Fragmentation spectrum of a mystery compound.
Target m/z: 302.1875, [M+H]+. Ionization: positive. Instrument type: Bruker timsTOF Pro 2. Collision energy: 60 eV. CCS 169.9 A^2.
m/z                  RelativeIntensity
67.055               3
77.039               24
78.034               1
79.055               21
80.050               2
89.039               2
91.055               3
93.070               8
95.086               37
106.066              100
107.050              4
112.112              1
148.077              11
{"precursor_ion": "C17H24N3O2+", "diagnostic_ions": "91.055 = benzyl/tropylium, 77.039 = phenyl", "formula": "C17H23N3O2", "groups": "amide, urea, benzene ring", "smiles": "CC(=O)Nc1cccc(CNC(=O)NCC2CC=CCC2)c1"}
